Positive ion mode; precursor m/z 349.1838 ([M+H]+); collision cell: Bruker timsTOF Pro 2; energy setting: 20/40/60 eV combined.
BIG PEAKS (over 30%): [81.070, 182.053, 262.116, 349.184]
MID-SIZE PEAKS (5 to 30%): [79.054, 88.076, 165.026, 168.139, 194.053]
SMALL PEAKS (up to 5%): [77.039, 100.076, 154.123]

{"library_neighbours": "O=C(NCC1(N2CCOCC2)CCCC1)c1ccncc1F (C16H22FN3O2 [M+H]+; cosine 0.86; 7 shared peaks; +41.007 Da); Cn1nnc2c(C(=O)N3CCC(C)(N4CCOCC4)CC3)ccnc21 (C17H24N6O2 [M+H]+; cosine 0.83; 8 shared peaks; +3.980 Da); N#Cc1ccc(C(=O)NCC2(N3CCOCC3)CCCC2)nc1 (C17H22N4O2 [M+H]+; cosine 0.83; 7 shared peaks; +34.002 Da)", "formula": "C18H22F2N4O", "precursor_ion": "C18H23F2N4O+", "fragments": "262.116 C14H14F2N3+, 194.053 C9H6F2N3+, 182.053 C8H6F2N3+, 168.139 C10H18NO+, 165.026 C8H3F2N2+, 88.076 C4H10NO+, 81.070 C6H9+, 79.054 C6H7+", "neutral_losses": "C4H9NO (morpholine) to 262.116", "diagnostic_ions": "100.076 = methylene-morpholinium; 77.039 = phenyl", "smiles": "Fc1cc2ncnc(NCC3(N4CCOCC4)CCCC3)c2cc1F"}
